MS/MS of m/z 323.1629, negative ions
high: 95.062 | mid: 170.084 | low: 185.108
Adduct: [M-H]-
Candidate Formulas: C17H20N6O (+1.0 ppm), C14H29FN2OS2 (-1.1 ppm), C9H24N8O3S (+3.0 ppm), C10H25N6O4P (+8.3 ppm); 34 CHNOPSFCl formulas within 10 ppm
Formula: C17H20N6O
Smiles: c1cc(C(=O)N(C)Cc2nnc[nH]2)ccc1Cn1nc(C)cc1C
Name: 4-[(3,5-dimethyl-1H-pyrazol-1-yl)methyl]-N-methyl-N-[(4H-1,2,4-triazol-3-yl)methyl]benzamide
Instrument: Bruker timsTOF Pro 2
Collision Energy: 60 eV
Ccs: 188.2
